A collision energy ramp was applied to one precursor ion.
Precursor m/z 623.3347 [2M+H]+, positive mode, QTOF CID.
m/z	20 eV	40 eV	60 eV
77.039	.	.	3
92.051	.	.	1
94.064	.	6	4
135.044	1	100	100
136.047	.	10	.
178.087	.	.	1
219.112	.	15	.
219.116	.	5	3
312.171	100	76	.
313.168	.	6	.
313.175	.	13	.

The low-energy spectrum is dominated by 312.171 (C18H22N3O2+), the high-energy spectrum by 135.044 (C8H7O2+).
1. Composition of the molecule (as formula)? C18H21N3O2
2. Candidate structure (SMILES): COc1ccccc1C(=O)N1CCN(Cc2cccnc2)CC1
3. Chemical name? 1-(2-methoxybenzoyl)-4-[(pyridin-3-yl)methyl]piperazine
